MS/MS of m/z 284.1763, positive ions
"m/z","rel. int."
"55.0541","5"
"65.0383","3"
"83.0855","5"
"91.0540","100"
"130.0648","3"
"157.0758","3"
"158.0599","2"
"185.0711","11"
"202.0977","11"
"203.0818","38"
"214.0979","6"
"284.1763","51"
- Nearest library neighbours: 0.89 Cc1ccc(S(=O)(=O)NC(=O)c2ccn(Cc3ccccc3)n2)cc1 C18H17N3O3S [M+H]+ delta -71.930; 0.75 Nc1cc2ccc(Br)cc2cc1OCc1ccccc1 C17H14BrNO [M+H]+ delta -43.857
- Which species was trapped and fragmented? [M+H]+
- Monoisotopic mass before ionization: 283.1685
- Elemental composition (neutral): C17H21N3O
- Precursor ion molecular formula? C17H22N3O+
- Assign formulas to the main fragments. 214.0979 C12H12N3O+; 202.0977 C11H12N3O+; 185.0711 C11H9N2O+; 157.0758 C10H9N2+; 91.0540 C7H7+; 83.0855 C6H11+; 55.0541 C4H7+
- What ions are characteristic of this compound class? 91.0540 = benzyl/tropylium
- What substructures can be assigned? amide, benzene ring, pyrrolidine, pyrazole
- In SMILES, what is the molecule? CC1(C)CCCN1C(=O)c1ccn(Cc2ccccc2)n1
- Instrument: Orbitrap ID-X
- Which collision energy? stepped or merged NCE 20/30/60
